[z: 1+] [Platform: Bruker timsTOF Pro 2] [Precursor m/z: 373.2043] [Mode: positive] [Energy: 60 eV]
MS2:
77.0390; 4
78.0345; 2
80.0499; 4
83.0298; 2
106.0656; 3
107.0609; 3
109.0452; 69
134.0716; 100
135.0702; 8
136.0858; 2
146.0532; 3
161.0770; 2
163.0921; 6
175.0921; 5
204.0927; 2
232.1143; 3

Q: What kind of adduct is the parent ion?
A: [M+H]+
Q: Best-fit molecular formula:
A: C20H25FN4O2
Q: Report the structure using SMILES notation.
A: c1ccc(C2(C(=O)NC3CCc4nc(COC)nn4C3)CCCC2)c(F)c1
